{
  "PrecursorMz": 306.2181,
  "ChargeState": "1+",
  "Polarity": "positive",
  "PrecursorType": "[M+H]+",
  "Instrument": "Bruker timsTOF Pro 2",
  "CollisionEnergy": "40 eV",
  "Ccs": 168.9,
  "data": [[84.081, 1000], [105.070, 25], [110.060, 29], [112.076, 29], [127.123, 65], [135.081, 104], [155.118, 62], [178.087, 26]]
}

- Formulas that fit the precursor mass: C17H27N3O2 (+1.6 ppm), C16H32ClNO2 (-4.4 ppm), C15H26F3N3 (+9.6 ppm); 9 CHNOPSFCl formulas within 10 ppm
- Anyone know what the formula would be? C17H27N3O2
- Which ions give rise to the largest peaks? 155.118 C8H15N2O+, 135.081 C9H11O+, 127.123 C7H15N2+, 84.081 C5H10N+
- Any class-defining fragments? 84.081 = tetrahydropyridinium (piperidine type)
- Structure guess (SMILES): N(C)(C)C1CCCN(C(=O)NCCc2ccccc2OC)C1
